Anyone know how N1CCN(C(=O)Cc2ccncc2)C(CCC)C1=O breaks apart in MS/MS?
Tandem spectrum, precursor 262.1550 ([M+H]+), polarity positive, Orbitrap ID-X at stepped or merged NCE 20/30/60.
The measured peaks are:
# dominant, 30-100%
115.123 [C6H15N2+] 120.044 [C7H6NO+] 262.155 [C14H20N3O2+]
# intermediate, 5-30%
44.049 [C2H6N+] 55.054 [C4H7+] 70.028 [C3H4NO+] 87.055 [C3H7N2O+] 92.049 [C6H6N+]
# minor, 0-5%
72.080 [C4H10N+] 99.055 [C4H7N2O+] 141.102 [C7H13N2O+] 163.086 [C9H11N2O+]
